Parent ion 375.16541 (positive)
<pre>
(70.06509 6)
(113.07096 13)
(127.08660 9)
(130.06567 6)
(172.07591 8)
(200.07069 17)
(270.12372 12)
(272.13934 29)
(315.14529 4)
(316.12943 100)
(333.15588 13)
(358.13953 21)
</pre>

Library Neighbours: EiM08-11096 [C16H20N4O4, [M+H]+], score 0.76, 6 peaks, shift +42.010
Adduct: [M+H]+
Formula: C18H22N4O5
Fragments: 358.13953 C18H20N3O5+; 333.15588 C16H21N4O4+; 316.12943 C16H18N3O4+; 272.13934 C15H18N3O2+; 200.07069 C12H10NO2+
Diagnostic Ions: 130.06567 = indolylmethyl (quinolinium)
Smiles: CC(=O)c1cn(CC(=O)NC(CCCNC(N)=O)C(=O)O)c2ccccc12
Instrument: Orbitrap ID-X
Collision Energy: NCE 20
